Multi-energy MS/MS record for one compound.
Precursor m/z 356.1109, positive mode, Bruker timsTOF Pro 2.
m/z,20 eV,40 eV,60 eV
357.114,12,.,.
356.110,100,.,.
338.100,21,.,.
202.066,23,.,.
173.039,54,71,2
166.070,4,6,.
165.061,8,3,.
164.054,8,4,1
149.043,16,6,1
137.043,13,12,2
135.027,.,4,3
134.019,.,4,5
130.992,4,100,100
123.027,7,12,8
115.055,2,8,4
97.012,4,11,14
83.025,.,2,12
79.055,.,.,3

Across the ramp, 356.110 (C15H22N3O3S2+) is the base peak at the low end and 130.992 (C3H3N2O2S+) at the high end.
1. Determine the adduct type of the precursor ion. [M+H]+
2. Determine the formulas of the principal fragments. 338.100 C15H20N3O2S2+, 149.043 C9H9S+, 137.043 C8H9S+, 130.992 C3H3N2O2S+, 123.027 C7H7S+, 97.012 C5H5S+
3. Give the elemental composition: C15H21N3O3S2
4. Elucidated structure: CC(C)n1cc(S(=O)(=O)N2CC(CO)C(c3ccsc3)C2)cn1
